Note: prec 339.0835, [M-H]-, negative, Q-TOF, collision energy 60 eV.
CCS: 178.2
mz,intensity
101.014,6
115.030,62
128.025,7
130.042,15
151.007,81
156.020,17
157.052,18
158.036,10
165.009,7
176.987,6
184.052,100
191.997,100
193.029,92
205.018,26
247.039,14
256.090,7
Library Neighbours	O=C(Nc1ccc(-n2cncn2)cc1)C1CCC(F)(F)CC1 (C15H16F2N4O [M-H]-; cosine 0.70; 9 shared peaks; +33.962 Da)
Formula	C15H15ClF2N4O
Fragments	247.039 C11H8ClN4O-; 193.029 C8H6ClN4-; 184.052 C10H6N3O-; 157.052 C8H5N4-
Smiles	O=C(Nc1ccc(-n2cncn2)c(Cl)c1)C1CCC(F)(F)CC1
